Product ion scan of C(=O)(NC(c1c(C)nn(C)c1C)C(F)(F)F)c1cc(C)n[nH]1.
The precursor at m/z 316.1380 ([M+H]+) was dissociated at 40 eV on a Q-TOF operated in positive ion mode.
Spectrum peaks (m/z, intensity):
# TALL (> 30 %)
191.0798 [C8H10F3N2+]
# MEDIUM (5–30 %)
109.0401 [C5H5N2O+] / 141.0828
# SHORT (≤ 5 %)
111.0923 [C6H11N2+]
Ion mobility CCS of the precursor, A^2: 170.5
